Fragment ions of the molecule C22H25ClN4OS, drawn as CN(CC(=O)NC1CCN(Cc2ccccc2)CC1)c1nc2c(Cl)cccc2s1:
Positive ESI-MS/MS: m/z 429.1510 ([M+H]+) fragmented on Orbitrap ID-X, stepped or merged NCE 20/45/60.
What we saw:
STRONG: 429.151 [C22H26ClN4OS+]	211.009 [C9H8ClN2S+]	91.054 [C7H7+]. MEDIUM: 239.004 [C10H8ClN2OS+]	174.128 [C12H16N+]	169.983 [C7H5ClNS+]. WEAK: 301.056	82.065 [C5H8N+]	65.039 [C5H5+].
